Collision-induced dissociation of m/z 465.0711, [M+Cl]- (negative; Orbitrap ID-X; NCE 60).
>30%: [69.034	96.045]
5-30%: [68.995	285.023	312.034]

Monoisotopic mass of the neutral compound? 430.1008. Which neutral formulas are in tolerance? C9H20ClF4N8O3P (-0.8 ppm), C21H14N6O5 (-2.0 ppm), C21H17ClF2N4O2 (+2.1 ppm), C10H24F2N4O8S2 (+3.1 ppm); 149 CHNOPSFCl formulas within 5 ppm. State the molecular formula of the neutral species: C21H17ClF2N4O2. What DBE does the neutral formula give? 14. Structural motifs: amide; phenol; benzene ring; piperazine; pyrimidine; aryl fluoride; aryl chloride. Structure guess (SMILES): C=CC(=O)N1CCN(c2ncnc3c(F)c(-c4c(O)cccc4F)c(Cl)cc23)CC1.
